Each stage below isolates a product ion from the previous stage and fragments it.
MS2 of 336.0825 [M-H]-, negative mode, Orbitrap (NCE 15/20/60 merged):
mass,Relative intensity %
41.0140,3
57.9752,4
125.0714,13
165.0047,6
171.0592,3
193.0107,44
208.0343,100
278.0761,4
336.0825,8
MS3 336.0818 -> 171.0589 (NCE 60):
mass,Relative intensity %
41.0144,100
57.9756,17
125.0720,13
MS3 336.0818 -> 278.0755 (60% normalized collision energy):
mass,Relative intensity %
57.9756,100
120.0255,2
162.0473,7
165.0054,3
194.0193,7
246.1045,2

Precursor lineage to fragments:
C15H15FN3O3S- -(C2H2O2)-> C13H13FN3OS-
Question: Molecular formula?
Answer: C15H16FN3O3S
Question: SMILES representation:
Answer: S(CC(=O)O)c1nnc(-c2ccc(F)cc2)n1CC1CCCO1
